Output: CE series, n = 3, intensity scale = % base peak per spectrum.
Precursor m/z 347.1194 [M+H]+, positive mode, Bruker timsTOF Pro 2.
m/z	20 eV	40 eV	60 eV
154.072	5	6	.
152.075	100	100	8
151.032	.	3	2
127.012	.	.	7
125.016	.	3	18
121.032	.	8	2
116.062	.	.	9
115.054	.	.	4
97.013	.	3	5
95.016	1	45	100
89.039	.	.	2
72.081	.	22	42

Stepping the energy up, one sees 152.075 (C5H14NO2S+) lose its lead to 95.016 (C2H7O2S+).
{"fragments": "152.075 C5H14NO2S+, 125.016 C7H6Cl+, 95.016 C2H7O2S+, 72.081 C4H10N+", "formula": "C15H23ClN2O3S", "smiles": "CC(CS(C)(=O)=O)N(C)C(=O)NCCCc1ccc(Cl)cc1"}
